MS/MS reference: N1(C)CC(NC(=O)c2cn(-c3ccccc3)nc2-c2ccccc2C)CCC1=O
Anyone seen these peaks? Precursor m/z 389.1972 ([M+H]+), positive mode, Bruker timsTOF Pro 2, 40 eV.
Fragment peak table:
104.0503	4
117.0581	2
130.0659	8
158.0610	5
206.0979	4
216.0820	8 = C16H10N+
217.0892	6 = C16H11N+
218.0863	3 = C15H10N2+
232.1004	6 = C16H12N2+
233.1079	71 = C16H13N2+
261.1032	100 = C17H13N2O+
